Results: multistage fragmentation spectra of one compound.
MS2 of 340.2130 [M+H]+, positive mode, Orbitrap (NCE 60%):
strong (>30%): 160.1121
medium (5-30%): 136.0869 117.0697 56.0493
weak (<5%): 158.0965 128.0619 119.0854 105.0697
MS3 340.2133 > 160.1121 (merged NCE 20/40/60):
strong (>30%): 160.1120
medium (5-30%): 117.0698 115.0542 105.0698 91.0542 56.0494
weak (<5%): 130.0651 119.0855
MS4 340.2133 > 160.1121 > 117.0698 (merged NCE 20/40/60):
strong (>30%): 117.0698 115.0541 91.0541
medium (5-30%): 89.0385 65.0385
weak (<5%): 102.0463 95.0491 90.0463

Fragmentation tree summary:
C19H26N5O+ -(C8H12N4O)-> C11H14N+ -(C2H5N)-> C9H9+
Q: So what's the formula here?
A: C19H25N5O
Q: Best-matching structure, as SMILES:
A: Cc1nc2n(n1)CCCC2NC(=O)C(C)N1CCc2ccccc2C1
